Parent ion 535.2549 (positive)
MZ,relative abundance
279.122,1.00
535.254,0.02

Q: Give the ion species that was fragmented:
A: [2M+Na]+
Q: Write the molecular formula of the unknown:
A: C14H16N4O
Q: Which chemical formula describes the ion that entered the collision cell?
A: C28H32N8NaO2+
Q: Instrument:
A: Bruker timsTOF Pro 2
Q: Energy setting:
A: 20 eV
Q: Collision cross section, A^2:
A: 245.5
